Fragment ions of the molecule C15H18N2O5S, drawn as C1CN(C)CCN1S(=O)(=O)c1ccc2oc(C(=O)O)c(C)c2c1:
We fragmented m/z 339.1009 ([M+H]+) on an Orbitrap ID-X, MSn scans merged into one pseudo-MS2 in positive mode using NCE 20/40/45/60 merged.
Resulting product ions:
dominant (above 30% of base peak) | 58.0651 [C3H8N+]	339.1010 [C15H19N2O5S+]
intermediate (5-30%) | 100.0994 [C5H12N2+]	155.0452
minor (below 5%) | 42.0339 [C2H4N+]	99.0916 [C5H11N2+]	203.0454
